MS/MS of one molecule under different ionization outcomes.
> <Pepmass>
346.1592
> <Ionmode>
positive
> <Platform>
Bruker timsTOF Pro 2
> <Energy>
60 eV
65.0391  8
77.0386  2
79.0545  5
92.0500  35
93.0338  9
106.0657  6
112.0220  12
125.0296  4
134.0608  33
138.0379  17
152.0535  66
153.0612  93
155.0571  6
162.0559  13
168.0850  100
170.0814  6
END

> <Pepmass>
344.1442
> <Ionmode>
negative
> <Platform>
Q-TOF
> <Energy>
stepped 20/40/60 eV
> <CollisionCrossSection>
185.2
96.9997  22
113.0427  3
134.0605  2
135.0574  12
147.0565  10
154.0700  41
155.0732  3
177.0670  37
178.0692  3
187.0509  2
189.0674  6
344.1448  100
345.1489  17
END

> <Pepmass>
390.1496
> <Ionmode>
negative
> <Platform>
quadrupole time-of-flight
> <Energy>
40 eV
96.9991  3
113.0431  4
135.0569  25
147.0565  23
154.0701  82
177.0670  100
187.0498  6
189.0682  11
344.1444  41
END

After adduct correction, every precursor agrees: 345.1519 from 346.1592 as [M+H]+; 345.1515 from 344.1442 as [M-H]-; 345.1514 from 390.1496 as [M+HCOO]-.
Based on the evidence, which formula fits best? C18H23N3O2S
Q: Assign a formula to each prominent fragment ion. from the [M+HCOO]- precursor, 344.1444 C18H22N3O2S-, 177.0670 C9H9N2O2-, 154.0701 C8H12NS-, 147.0565 C8H7N2O-, 135.0569 C7H7N2O-
Structure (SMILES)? CC(=O)Nc1cccc(C(=O)NCCc2nc(C(C)(C)C)cs2)c1
